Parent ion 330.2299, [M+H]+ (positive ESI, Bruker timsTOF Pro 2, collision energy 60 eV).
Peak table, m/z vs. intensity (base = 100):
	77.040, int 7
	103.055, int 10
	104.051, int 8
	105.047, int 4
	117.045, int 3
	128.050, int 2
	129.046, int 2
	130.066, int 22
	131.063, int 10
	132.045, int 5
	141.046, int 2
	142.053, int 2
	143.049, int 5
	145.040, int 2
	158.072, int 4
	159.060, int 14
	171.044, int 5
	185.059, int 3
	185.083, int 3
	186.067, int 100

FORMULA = C18H27N5O
SMILES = CC(C)CC(CN(C)C)NC(=O)c1cn(C)nc1-c1ccncc1
NAME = N-[(2S)-1-(dimethylamino)-4-methylpentan-2-yl]-1-methyl-3-(pyridin-4-yl)-1H-pyrazole-4-carboxamide
